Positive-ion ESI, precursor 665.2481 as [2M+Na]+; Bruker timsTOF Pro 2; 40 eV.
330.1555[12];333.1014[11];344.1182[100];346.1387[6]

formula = C16H17F2N3O2
